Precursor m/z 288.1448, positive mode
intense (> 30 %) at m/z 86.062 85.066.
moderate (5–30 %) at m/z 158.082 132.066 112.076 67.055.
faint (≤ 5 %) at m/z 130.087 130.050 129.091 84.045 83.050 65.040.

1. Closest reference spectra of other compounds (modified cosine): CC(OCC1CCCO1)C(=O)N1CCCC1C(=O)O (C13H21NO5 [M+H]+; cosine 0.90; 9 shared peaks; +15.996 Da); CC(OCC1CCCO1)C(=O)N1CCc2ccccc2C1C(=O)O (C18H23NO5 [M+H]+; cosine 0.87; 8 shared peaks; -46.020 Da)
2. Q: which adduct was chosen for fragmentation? [M+H]+
3. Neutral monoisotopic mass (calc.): 287.1369
4. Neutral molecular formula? C13H21NO6
5. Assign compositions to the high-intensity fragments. 158.082 C7H12NO3+, 132.066 C5H10NO3+, 86.062 C4H8NO+, 85.066 C5H9O+, 67.055 C5H7+
6. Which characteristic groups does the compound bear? carboxylic acid, amide, morpholine
7. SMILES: CC(OCC1CCCO1)C(=O)N1CCOCC1C(=O)O
8. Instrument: Bruker timsTOF Pro 2
9. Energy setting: 40 eV
10. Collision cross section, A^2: 163.0
